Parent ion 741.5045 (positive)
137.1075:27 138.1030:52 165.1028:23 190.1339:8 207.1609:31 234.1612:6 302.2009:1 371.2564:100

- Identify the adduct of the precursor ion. [2M+H]+
- Anyone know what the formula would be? C20H30N6O
- Number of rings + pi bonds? 9
- SMILES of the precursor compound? CCn1nc(C)c(CC(=O)N2CCCC2c2nnc3n2CCCCC3)c1C
- Which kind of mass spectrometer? Bruker timsTOF Pro 2
- CE: 60 eV
- CCS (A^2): 267.0
